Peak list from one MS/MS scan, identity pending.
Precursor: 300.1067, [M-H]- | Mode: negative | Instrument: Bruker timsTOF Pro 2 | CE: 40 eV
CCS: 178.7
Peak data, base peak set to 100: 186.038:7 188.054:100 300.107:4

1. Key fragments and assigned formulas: 188.054 C11H10NS-, 186.038 C11H8NS-
2. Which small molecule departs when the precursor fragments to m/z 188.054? C6H8O2
3. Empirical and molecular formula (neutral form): C17H19NO2S
4. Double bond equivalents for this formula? 9
5. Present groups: amide, benzene ring, thiophene
6. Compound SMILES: Cc1ccsc1-c1cccc(NC(=O)C2CCOCC2)c1
